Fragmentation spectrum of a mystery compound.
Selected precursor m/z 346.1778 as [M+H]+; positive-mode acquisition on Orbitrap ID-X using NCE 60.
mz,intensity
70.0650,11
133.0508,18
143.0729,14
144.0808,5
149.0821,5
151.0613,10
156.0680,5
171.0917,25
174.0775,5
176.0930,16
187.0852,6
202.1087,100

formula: C19H19N7
smiles: Cn1cnc2ncnc(N3CCN(c4ccnc5ccccc45)CC3)c21
name: 4-[4-(7-methyl-7H-purin-6-yl)piperazin-1-yl]quinoline
